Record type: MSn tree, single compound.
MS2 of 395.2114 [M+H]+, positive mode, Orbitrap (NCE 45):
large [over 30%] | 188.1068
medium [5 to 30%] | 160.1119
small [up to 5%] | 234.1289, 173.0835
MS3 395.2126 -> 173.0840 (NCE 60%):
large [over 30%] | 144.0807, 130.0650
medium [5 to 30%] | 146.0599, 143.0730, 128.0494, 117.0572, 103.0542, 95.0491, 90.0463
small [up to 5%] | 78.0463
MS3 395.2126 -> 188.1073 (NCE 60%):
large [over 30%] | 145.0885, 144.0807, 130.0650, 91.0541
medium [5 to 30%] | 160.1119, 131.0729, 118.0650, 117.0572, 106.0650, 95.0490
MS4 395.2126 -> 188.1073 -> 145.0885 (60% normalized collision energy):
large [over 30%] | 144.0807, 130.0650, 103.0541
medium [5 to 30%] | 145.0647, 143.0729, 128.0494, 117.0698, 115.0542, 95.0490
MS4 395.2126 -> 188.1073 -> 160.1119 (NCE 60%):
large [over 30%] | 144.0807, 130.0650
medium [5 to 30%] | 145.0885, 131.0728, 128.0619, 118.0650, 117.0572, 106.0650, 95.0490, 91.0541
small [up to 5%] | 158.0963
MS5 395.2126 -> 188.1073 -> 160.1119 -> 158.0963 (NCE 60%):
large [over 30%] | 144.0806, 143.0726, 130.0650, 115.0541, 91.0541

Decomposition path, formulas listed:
C24H28FN2O2+ -(C13H17FNO)-> C11H11NO+
C24H28FN2O2+ -(C12H14FNO)-> C12H14NO+ -(C2H3O)-> C10H11N+
C24H28FN2O2+ -(C12H14FNO)-> C12H14NO+ -(CO)-> C11H14N+ -(H2)-> C11H12N+
Molecular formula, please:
C24H27FN2O2
Molecule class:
Organic oxygen compounds > Organooxygen compounds > Carbonyl compounds
Can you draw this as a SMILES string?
CC1(C)C(=O)N(CCN2CCC(C(=O)c3ccc(F)cc3)CC2)c2ccccc21
